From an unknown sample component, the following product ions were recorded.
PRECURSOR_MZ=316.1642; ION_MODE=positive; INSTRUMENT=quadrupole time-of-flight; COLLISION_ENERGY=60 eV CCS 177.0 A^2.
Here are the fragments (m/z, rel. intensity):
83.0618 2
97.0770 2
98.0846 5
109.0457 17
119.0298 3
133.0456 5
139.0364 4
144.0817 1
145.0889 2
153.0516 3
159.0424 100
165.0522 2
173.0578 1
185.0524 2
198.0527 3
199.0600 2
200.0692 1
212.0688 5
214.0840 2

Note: [M+H]+ assumed; M = 316.1642 - 1.0073 = 315.1569 Da.
Tolerance 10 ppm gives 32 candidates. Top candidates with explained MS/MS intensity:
C12H21F4N3O2 -0.2 ppm, 87%
C10H18FN9O2 +0.6 ppm, 96%
C15H20F3N3O +3.4 ppm, 100%
Selected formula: C15H20F3N3O (error +3.4 ppm, RDBE 6).
Interpretation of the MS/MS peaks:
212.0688 C11H9F3N+, loss of C4H12N2O
159.0424 C8H6F3+, loss of C7H15N3O
98.0846 C5H10N2+, loss of C10H11F3NO
Likely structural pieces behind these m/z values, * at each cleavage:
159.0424 *Cc1cccc(C(F)(F)F)c1
Top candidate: 3-(4-{[3-(trifluoromethyl)phenyl]methyl}piperazin-1-yl)propanamide, C15H20F3N3O, SMILES NC(=O)CCN1CCN(Cc2cccc(C(F)(F)F)c2)CC1
Caveat: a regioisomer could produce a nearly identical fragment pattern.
